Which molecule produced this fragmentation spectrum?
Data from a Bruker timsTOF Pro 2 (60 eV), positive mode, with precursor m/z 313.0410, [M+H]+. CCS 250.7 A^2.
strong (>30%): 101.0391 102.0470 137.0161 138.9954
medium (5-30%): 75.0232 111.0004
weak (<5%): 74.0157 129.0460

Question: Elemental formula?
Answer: C13H13ClN2O3S
Question: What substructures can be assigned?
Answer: sulfonamide; benzene ring; aryl chloride
Question: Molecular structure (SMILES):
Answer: c1cc(-c2cnc(CN3CCCS3(=O)=O)o2)ccc1Cl
